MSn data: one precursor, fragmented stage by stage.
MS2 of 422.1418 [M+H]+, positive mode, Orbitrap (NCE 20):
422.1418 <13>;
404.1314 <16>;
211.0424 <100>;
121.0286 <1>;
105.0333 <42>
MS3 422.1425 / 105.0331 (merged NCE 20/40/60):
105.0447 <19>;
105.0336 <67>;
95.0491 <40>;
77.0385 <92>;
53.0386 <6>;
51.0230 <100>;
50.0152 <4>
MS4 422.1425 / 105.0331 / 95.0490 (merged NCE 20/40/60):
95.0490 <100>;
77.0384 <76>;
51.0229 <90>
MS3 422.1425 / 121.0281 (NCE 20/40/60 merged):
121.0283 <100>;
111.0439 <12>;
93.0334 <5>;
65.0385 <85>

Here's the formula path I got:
C24H24NO4S+, minus C17H19NO3S gives C7H5O+
Which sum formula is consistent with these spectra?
C24H23NO4S
Inferred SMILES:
Cc1ccc(NC(=O)c2ccc(S(=O)(=O)C(C)C)cc2)c(C(=O)c2ccccc2)c1
